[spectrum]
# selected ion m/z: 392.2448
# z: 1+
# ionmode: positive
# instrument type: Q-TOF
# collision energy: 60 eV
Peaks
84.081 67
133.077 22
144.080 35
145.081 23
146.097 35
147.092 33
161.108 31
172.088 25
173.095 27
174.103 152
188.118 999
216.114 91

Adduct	[M+H]+
Fragments	216.114 C12H14N3O+, 188.118 C11H14N3+, 174.103 C10H12N3+, 161.108 C10H13N2+, 147.092 C9H11N2+, 146.097 C10H12N+, 144.080 C10H10N+, 84.081 C5H10N+
Formula	C23H29N5O
Rdbe	12
Groups	amide, aniline nitrogen, benzene ring, pyridine, piperidine, pyrazole
Smiles	Cc1nc2c(c(C)nn2C)c(C)c1CC(=O)N1CCCC(Nc2ccccc2)C1
Name	1-[3-(phenylamino)piperidin-1-yl]-2-{1,3,4,6-tetramethyl-1H-pyrazolo[3,4-b]pyridin-5-yl}ethan-1-one
